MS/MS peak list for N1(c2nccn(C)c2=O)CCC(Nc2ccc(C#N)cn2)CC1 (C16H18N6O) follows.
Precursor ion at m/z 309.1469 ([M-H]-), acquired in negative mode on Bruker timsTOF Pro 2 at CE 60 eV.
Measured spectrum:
#1 91.029 ... 16
#2 108.057 ... 3
#3 109.028 ... 9
#4 117.046 ... 100
#5 118.042 ... 37
#6 124.053 ... 3
#7 144.056 ... 20
CCS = 181.4
